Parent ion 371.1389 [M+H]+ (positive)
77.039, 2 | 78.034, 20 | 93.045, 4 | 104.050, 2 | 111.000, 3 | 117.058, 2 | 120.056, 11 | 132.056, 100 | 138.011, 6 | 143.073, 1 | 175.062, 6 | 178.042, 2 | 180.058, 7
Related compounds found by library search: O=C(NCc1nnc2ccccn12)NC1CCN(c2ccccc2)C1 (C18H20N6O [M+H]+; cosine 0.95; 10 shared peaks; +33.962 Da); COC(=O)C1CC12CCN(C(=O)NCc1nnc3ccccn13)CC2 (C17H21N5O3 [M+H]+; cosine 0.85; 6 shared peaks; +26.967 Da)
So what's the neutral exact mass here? 370.1309
Composition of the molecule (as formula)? C18H19ClN6O
Diagnostic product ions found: 77.039 = phenyl
In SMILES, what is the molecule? O=C(NCc1nnc2ccccn12)NC1CCN(c2cccc(Cl)c2)C1
Instrument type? Bruker timsTOF Pro 2
Energy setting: 60 eV
Collision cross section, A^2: 184.5
